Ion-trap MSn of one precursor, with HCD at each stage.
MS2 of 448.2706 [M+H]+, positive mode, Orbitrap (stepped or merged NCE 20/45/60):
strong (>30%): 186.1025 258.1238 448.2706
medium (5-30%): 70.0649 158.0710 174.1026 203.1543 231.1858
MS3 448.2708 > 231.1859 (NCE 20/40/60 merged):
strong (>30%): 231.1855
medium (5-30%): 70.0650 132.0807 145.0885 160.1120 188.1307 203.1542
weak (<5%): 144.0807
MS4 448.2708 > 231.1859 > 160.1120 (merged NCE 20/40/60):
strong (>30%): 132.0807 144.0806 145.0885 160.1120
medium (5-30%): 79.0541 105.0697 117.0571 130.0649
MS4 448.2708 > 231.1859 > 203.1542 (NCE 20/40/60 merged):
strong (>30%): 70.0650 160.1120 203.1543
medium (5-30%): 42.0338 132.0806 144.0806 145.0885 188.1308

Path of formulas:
C26H34N5O2+ -(C11H11N3O2)-> C15H23N2+ -(C4H9N)-> C11H14N+
C26H34N5O2+ -(C11H11N3O2)-> C15H23N2+ -(C2H4)-> C13H19N2+
1. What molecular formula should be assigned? C26H33N5O2
2. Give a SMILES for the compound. CCOC(=O)c1nc(NCCCN2CCN(c3cc(C)ccc3C)CC2)c2ccccc2n1
